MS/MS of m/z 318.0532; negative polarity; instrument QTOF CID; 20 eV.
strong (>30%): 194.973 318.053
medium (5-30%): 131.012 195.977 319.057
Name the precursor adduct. [M-H]-
Major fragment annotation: 194.973 C6H2F3O2S-, 131.012 C6H2F3-
Assigned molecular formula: C12H12F3N3O2S
How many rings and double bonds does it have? 7
Exam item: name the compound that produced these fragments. 3,4,5-trifluoro-N-[3-(propan-2-yl)-1H-pyrazol-5-yl]benzene-1-sulfonamide
Molecular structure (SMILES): CC(C)c1cc(NS(=O)(=O)c2cc(F)c(F)c(F)c2)[nH]n1
